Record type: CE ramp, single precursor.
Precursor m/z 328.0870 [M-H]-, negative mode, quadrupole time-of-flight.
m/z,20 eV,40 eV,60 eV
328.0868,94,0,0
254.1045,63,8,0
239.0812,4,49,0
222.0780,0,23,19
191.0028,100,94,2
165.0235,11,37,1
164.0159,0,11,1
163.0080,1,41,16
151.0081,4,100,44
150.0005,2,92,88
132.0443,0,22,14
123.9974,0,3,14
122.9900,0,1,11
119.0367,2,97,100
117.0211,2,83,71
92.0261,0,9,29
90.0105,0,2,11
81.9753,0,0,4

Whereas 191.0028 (C7H3N4OS-) is the most intense fragment under gentle conditions, 119.0367 (C5H3N4-) prevails under harsh ones.
FRAGMENTS: 191.0028 C7H3N4OS-, 165.0235 C6H5N4S-, 164.0159 C8H6NOS-, 163.0080 C6H3N4S-, 151.0081 C5H3N4S-, 132.0443 C8H6NO-, 119.0367 C5H3N4-, 117.0211 C5HN4-
FORMULA: C15H15N5O2S
SMILES: c1nc(SCC(=O)Nc2cc(C)ccc2OC)c2nc[nH]c2n1
NAME: N-(2-methoxy-5-methylphenyl)-2-(9H-purin-6-ylsulfanyl)acetamide
